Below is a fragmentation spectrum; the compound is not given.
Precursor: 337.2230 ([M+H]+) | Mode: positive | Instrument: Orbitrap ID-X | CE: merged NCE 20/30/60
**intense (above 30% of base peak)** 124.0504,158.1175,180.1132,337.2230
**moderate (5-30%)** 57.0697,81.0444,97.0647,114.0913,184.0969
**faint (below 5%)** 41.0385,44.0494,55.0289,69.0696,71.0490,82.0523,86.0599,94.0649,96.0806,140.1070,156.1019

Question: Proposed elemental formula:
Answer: C17H28N4O3
Question: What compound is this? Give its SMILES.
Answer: CCCCn1ncc(NC(=O)N2CCOCC2C2CCCO2)c1C
